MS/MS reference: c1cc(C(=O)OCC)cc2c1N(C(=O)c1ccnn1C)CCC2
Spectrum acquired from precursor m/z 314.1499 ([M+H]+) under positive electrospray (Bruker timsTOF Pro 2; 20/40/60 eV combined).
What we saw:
314.151 999 C17H20N3O3+
109.040 724 C5H5N2O+
176.035 551
286.119 368 C15H16N3O3+
268.108 358 C15H14N3O2+
132.081 163 C9H10N+
160.076 148 C10H10NO+
142.066 145 C10H8N+
